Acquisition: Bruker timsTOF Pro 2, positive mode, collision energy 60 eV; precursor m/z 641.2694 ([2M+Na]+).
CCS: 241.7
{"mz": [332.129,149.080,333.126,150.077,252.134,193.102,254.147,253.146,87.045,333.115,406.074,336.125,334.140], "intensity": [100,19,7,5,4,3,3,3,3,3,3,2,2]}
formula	C16H23NO3S
smiles	CC(C(=O)N1CCCC1CCc1ccccc1)S(C)(=O)=O
